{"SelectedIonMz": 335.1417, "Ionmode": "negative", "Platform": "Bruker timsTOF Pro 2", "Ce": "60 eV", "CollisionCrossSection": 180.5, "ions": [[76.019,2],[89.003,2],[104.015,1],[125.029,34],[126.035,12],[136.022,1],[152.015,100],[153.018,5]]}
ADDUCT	[M-H]-
NEUTRAL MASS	336.1485
FORMULA	C17H21FN2O4
FRAGMENTS	152.015 C7H3FNO2-; 125.029 C6H4FNO-
SMILES	CN1CC(C(=O)Nc2cc(F)ccc2OCC2CCCO2)CC1=O
